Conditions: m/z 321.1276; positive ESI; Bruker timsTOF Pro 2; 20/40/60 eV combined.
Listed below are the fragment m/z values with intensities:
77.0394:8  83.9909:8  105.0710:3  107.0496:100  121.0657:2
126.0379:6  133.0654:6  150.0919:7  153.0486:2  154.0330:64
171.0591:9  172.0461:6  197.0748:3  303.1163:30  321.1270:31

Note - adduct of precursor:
[M+H]+
Anyone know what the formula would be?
C16H20N2O3S
Molecular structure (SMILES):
s1cc(C(=O)NC(CO)Cc2ccc(O)cc2)nc1C(C)C
